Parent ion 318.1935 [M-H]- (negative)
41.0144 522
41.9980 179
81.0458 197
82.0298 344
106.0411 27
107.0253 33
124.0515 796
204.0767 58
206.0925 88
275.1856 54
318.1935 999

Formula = C16H25N5O2
Diagnostic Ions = 41.9980 = cyanate
Smiles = O=C(N)C1(N2CCCCC2)CCN(c2nc(=O)cc(C)[nH]2)CC1
Instrument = Orbitrap ID-X, MSn scans merged into one pseudo-MS2
Collision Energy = merged NCE 20/40/45/60
